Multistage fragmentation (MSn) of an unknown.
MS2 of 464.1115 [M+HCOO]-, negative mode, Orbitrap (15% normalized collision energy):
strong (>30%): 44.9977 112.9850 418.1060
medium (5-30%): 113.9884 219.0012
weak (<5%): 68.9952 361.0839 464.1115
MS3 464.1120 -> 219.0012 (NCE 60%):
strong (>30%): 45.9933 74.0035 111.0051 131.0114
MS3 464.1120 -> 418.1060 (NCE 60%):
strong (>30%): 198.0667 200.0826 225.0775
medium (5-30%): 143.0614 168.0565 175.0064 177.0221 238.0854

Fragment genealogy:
C23H19ClN5O4- -(CH2O2)-> C22H17ClN5O2-
formula: C22H18ClN5O2
smiles: CNC(=O)c1ccc(-c2cnc3cnc(C(=O)N(C)c4ccc(Cl)cc4)cn23)cc1
